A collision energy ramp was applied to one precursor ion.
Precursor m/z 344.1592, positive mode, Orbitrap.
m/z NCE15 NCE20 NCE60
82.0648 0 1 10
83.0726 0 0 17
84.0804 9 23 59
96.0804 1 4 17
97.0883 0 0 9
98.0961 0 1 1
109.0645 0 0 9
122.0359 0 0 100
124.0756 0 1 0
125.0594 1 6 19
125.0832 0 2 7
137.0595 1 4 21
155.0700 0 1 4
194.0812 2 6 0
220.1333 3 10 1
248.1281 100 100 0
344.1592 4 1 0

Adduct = [M+H]+
Fragments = 248.1281 C14H18NO3+, 137.0595 C8H9O2+, 125.0594 C7H9O2+, 96.0804 C6H10N+, 84.0804 C5H10N+, 83.0726 C5H9N+
Formula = C18H21N3O4
Smiles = C1(Oc2ncccn2)CCCN(C(=O)COc2ccccc2OC)C1
